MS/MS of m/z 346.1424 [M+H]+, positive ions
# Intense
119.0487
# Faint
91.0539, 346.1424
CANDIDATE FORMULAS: C17H28ClNS2 (-0.1 ppm), C15H24FN3OS2 (+1.9 ppm), C14H29ClFNOS2 (-3.4 ppm), C22H19NO3 (-4.0 ppm); 32 CHNOPSFCl formulas within 5 ppm
FORMULA: C22H19NO3
PRECURSOR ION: C22H20NO3+
FRAGMENTS: 119.0487 C8H7O+
SMILES: Cc1ccccc1C(=O)Nc1ccc(OC(=O)c2ccccc2C)cc1
INSTRUMENT: Orbitrap ID-X
COLLISION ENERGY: NCE 30
